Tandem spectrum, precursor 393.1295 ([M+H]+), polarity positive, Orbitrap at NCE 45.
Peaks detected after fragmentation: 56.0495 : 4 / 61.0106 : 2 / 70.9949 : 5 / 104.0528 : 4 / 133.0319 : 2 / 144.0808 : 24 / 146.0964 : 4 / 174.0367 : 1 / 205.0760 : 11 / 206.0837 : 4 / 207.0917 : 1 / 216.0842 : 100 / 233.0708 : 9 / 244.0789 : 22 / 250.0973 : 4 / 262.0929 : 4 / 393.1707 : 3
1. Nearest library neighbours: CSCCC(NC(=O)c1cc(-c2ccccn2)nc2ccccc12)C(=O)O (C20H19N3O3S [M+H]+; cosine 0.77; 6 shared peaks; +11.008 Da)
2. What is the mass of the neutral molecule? 392.1228
3. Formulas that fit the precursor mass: C11H20N8O6S (-1.1 ppm), C19H24N2O3S2 (-1.6 ppm), C19H19ClF2N4O (+1.7 ppm), C15H24ClF3O6 (+2.2 ppm); 77 CHNOPSFCl formulas within 5 ppm
4. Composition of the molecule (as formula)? C19H24N2O3S2
